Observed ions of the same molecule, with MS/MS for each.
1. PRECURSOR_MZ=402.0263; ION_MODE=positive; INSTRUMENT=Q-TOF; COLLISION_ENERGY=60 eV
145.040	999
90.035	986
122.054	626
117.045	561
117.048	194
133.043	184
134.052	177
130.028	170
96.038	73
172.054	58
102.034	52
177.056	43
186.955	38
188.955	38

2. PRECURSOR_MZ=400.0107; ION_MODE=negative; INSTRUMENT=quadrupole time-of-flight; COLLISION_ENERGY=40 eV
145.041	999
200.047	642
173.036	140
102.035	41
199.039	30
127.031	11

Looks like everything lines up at 401.0190 from 402.0263 as [M+H]+, 401.0180 from 400.0107 as [M-H]- neutral.
Question: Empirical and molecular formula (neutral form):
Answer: C18H13BrFN3O2
Question: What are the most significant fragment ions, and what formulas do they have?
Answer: from the [M-H]- precursor, 200.047 C10H6N3O2-, 199.039 C10H5N3O2-, 173.036 C9H5N2O2-, 145.041 C8H5N2O-
Question: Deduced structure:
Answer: O=C(NC1CC1c1ccc(Br)c(F)c1)c1n[nH]c(=O)c2ccccc12
Question: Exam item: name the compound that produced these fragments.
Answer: N-[(1R,2S)-2-(4-bromo-3-fluorophenyl)cyclopropyl]-4-oxo-3,4-dihydrophthalazine-1-carboxamide
